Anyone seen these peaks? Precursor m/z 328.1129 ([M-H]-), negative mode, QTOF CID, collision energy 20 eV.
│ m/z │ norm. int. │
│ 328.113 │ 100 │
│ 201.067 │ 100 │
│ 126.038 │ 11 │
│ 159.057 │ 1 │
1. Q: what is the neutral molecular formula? C17H19N3O2S
2. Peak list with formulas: 201.067 C11H9N2O2-; 126.038 C6H8NS-
3. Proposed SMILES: CC(C)c1ncc(C(=O)Nc2ccc3c(c2)CCCC(=O)N3)s1
